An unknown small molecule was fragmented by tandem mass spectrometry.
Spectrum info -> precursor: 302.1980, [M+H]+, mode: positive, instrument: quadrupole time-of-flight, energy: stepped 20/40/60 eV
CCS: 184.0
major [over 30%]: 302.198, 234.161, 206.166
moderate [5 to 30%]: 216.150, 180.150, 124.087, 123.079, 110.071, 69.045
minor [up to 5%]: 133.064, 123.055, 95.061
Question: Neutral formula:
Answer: C16H23N5O
Question: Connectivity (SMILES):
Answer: CC(C(=O)Nc1cc(CC2CCCCC2)n[nH]1)n1ccnc1
